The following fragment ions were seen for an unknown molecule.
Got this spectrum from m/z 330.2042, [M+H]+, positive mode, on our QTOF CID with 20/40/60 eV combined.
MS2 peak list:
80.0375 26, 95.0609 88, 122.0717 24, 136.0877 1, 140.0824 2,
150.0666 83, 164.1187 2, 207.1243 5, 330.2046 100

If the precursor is [M+H]+, then M = 330.2042 - 1.0073 = 329.1969 Da.
How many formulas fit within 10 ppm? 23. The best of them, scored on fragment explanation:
C16H23N7O +1.6 ppm, 100%
C13H24FN7O2 -1.9 ppm, 100%
C14H28N5O2P -3.5 ppm, 100%
C13H27N7OS -8.7 ppm, 100%
Result: C16H23N7O (+1.6 ppm, RDBE 9). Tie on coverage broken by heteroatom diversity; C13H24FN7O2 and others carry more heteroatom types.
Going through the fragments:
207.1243 C10H15N4O+, loss of C6H9N3
150.0666 C7H8N3O+, loss of C9H16N4
122.0717 C6H8N3+, loss of C10H16N4O
95.0609 C5H7N2+, loss of C11H17N5O
80.0375 C4H4N2+, loss of C12H20N5O
Output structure CCn1cnnc1C1CCCN(C(=O)c2cnc(N(C)C)cn2)C1, formula C16H23N7O.
